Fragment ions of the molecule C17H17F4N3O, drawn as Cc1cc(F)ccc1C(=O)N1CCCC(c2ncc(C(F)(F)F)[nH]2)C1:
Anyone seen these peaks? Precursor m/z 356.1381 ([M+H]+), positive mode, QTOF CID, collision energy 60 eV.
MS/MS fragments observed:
109.0451 100 C7H6F+
137.0401 56 C8H6FO+
83.0296 14
Collision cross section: 175.9
